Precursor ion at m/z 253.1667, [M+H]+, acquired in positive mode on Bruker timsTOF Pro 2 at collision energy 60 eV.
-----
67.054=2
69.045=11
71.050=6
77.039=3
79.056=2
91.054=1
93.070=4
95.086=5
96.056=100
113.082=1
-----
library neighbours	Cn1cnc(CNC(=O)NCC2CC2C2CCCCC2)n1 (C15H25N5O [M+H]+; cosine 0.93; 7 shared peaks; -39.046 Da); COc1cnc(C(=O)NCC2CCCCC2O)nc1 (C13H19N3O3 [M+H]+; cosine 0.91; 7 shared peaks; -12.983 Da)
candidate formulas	C9H21FN4O3 (-1.4 ppm), C12H20N4O2 (+3.2 ppm), C10H25N2O3P (-3.4 ppm), C11H25ClN2O2 (-4.1 ppm); 6 CHNOPSFCl formulas within 10 ppm
formula	C12H20N4O2
smiles	CCC1OCCCC1C(=O)NCc1ncn(C)n1
name	2-ethyl-N-[(1-methyl-1H-1,2,4-triazol-3-yl)methyl]oxane-3-carboxamide
